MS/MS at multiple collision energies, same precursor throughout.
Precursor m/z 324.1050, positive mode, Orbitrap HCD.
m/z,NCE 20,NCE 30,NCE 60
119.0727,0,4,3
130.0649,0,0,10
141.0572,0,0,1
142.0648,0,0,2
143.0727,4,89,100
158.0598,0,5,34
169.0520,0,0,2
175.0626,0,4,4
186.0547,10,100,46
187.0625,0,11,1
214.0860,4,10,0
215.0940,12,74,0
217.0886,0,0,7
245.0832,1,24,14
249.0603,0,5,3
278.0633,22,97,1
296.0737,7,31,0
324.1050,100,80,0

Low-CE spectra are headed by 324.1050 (C19H18NO2S+); high-CE spectra are headed by 143.0727 (C10H9N+).
Adduct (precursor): [M+H]+
Top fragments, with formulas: 296.0737 C17H14NO2S+; 278.0633 C17H12NOS+; 215.0940 C13H13NO2+; 187.0625 C11H9NO2+; 186.0547 C11H8NO2+; 158.0598 C10H8NO+; 143.0727 C10H9N+
What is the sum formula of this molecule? C19H17NO2S
Name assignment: ethyl 2-[(phenylsulfanyl)methyl]-3-quinolinecarboxylate
Structure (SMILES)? CCOC(=O)c1cc2ccccc2nc1CSc1ccccc1
